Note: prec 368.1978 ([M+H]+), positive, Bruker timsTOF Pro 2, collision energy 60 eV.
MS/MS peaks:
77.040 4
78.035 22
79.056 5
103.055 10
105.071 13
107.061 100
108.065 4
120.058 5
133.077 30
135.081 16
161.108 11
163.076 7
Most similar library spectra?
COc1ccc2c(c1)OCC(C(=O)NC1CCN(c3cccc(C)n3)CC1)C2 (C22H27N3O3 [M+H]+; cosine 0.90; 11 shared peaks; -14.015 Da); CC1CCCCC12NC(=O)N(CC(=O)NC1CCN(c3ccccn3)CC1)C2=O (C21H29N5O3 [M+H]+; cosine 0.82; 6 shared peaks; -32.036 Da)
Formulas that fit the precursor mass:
C20H30ClNO3 (-2.4 ppm), C21H25N3O3 (+2.5 ppm), C17H29F3NO2P (+4.7 ppm); 47 CHNOPSFCl formulas within 10 ppm
Anyone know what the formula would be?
C21H25N3O3
RDBE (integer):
11
Which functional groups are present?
amide; methoxy; benzene ring; pyridine; piperidine
Structure, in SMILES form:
COc1ccc2c(c1)CC(C(=O)NC1CCN(c3ccccn3)CC1)CO2
